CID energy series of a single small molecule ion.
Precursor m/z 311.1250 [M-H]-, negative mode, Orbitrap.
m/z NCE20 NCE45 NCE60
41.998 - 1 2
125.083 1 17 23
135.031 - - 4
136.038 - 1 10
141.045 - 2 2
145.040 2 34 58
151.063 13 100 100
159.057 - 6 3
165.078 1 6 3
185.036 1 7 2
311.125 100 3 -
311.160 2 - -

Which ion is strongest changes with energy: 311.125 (C15H15N6O2-) at the low end, 151.063 (C6H7N4O-) at the high end.
Annotated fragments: 151.063 C6H7N4O-, 145.040 C8H5N2O-, 136.038 C5H4N4O-, 125.083 C5H9N4-. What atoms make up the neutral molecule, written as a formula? C15H16N6O2. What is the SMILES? C(=O)(Cn1cnc2ccccc2c1=O)Nc1n[nH]c(C(C)C)n1.
